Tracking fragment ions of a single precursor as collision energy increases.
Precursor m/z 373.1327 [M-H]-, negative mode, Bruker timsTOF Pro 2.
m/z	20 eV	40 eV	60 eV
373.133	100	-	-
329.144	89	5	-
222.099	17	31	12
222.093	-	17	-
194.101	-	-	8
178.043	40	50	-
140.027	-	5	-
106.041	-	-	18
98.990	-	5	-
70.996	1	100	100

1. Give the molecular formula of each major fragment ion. 329.144 C17H21N4OS-; 178.043 C8H8N3S-
2. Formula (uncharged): C18H22N4O3S
3. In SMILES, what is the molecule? Cc1nc(-c2cnn(C)c2)sc1C(=O)N1C(C(=O)O)CC2CCCCC21
